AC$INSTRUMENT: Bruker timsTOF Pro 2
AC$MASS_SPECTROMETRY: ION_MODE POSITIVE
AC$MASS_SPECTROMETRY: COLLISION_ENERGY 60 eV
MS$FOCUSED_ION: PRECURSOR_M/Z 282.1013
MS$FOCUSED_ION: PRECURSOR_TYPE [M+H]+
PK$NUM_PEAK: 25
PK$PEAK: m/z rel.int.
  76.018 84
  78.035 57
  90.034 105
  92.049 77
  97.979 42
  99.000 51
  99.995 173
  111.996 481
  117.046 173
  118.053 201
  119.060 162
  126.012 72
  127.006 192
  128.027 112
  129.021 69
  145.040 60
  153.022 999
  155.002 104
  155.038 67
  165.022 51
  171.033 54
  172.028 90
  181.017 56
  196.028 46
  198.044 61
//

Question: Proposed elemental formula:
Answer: C13H16ClN3O2
Question: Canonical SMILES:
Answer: NC(=O)c1cnc(N2CCOC3CCCC32)c(Cl)c1
Question: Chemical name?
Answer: 5-chloro-6-{octahydrocyclopenta[b][1,4]oxazin-4-yl}pyridine-3-carboxamide
